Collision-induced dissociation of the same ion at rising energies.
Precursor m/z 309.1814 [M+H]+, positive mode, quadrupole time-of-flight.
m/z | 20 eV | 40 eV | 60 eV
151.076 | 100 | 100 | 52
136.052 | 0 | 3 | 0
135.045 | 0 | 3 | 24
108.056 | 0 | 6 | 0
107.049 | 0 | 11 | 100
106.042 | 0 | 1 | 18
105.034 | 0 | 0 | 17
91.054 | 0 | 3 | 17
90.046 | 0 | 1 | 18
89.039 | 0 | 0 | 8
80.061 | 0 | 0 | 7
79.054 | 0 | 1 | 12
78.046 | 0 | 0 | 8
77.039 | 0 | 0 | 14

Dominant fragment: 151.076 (C9H11O2+) at low energy, 107.049 (C7H7O+) at high energy.
{"fragments": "151.076 C9H11O2+, 135.045 C8H7O2+, 107.049 C7H7O+, 106.042 C7H6O+, 105.034 C7H5O+, 91.054 C7H7+, 90.046 C7H6+, 79.054 C6H7+", "formula": "C16H24N2O4", "smiles": "COc1ccc(CN2CCN(CCC(=O)O)CC2)cc1OC"}
